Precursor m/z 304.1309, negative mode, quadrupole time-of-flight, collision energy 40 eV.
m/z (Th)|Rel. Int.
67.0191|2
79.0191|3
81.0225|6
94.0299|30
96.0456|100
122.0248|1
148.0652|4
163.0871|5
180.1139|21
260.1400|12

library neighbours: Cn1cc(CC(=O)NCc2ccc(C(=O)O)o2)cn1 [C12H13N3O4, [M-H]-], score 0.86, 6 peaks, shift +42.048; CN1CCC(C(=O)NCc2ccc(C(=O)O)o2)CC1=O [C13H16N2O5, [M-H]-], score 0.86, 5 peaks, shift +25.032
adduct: [M-H]-
formula: C15H19N3O4
smiles: Cc1nn(C)c(C)c1C(C)C(=O)NCc1ccc(C(=O)O)o1
